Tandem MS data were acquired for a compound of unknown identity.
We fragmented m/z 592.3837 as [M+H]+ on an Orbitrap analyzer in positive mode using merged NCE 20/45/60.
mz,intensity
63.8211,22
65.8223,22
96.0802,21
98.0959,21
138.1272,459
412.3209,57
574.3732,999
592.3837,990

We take [M+H]+, so the intact neutral weighs 592.3837 - 1.0073 = 591.3764 Da.
Note: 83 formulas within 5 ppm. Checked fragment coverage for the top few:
C32H48F3N5O2 +0.7 ppm, 97%
C33H53NO8 -1.2 ppm, 97%
C26H50FN7O7 +1.4 ppm, 97%
C28H50N9O3P -1.7 ppm, 97%
Rather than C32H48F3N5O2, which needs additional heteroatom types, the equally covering C33H53NO8 is selected (-1.2 ppm, RDBE 8).
Observed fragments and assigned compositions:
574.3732 C33H52NO7+, loss of water (H2O)
412.3209 C27H42NO2+, loss of a hexose (C6H12O6)
138.1272 C9H16N+, loss of C24H38O8
Fragment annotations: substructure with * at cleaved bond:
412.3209 *C1CCC2(C)C(C1)C(=O)CC1C3CCC4C(CN5CC(C)CCC5C4(C)O)C3CC12
What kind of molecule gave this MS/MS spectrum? Lipids and lipid-like molecules / Steroids and steroid derivatives
The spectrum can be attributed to Imperialine 3-beta-D-glucoside, C33H53NO8, CC1CCC2N(C1)CC1C3CC4C(CC(=O)C5CC(OC6OC(CO)C(O)C(O)C6O)CCC54C)C3CCC1C2(C)O.
Stereochemical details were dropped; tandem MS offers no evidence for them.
